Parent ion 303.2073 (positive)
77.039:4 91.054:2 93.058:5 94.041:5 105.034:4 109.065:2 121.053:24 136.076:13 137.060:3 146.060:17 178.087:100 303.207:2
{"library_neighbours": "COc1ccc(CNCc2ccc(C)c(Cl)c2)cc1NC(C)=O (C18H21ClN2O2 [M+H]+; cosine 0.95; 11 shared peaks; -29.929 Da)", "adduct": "[M+H]+", "candidate_formulas": "C18H26N2O2 (+2.0 ppm), C13H27ClN6 (+4.8 ppm), C11H23FN8O (+7.1 ppm), C15H30N2O2S (-9.2 ppm); 10 CHNOPSFCl formulas within 10 ppm", "formula": "C18H26N2O2", "diagnostic_ions": "91.054 = benzyl/tropylium, 77.039 = phenyl", "smiles": "O=C(C)Nc1cc(CNC2CCC23CCCC3)ccc1OC", "name": "N-{2-methoxy-5-[({spiro[3.4]octan-1-yl}amino)methyl]phenyl}acetamide", "instrument": "Bruker timsTOF Pro 2", "collision_energy": "20/40/60 eV combined", "ccs": "178.8"}
